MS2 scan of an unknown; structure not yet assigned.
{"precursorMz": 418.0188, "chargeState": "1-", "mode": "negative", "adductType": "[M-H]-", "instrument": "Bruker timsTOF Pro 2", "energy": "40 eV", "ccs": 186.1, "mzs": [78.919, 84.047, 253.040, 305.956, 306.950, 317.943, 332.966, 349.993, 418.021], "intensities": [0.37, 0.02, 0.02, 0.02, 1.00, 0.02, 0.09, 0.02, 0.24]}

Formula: C16H14BrF4N3O. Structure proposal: c1c(Br)cc(F)c2nc(C(F)(F)F)cc(NCCNC(=O)C3CC3)c12. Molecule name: N-(2-{[6-bromo-8-fluoro-2-(trifluoromethyl)quinolin-4-yl]amino}ethyl)cyclopropanecarboxamide.
